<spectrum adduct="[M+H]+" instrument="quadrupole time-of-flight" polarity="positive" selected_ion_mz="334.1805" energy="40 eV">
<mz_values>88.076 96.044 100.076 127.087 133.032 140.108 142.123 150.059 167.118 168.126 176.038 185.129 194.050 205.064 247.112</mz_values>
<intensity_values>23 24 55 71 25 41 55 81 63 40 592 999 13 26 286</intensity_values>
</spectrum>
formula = C14H27N3O4S
name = 3-methanesulfonyl-N-[2-methyl-3-(morpholin-4-yl)propyl]pyrrolidine-1-carboxamide
smiles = CC(CNC(=O)N1CCC(S(C)(=O)=O)C1)CN1CCOCC1
